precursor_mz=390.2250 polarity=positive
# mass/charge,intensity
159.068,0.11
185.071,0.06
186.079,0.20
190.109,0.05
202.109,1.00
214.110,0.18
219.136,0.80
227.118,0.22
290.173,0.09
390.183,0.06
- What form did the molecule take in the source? [M+H]+
- What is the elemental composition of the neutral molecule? C18H27N7O3
- Fragment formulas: 290.173 C13H20N7O+; 219.136 C10H15N6+; 202.109 C10H12N5+
- Determine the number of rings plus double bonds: 9
- MS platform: Orbitrap ID-X
- CE: NCE 45%
